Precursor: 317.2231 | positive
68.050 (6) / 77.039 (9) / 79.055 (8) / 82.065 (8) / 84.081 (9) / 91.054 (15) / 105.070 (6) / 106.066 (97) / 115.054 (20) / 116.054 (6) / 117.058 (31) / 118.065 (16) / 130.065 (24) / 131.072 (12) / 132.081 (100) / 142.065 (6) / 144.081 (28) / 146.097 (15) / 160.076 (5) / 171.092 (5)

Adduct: [M+H]+
Formula: C19H28N2O2
Fragments: 146.097 C10H12N+; 144.081 C10H10N+; 132.081 C9H10N+; 130.065 C9H8N+; 118.065 C8H8N+; 117.058 C8H7N+; 115.054 C9H7+; 106.066 C7H8N+
Diagnostic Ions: 91.054 = benzyl/tropylium; 84.081 = tetrahydropyridinium (piperidine type); 77.039 = phenyl
Rdbe: 7
Smiles: CC(C)COC1CCN(C2CCc3ccccc3NC2=O)CC1
Instrument: Bruker timsTOF Pro 2
Collision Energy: 60 eV
Ccs: 181.3
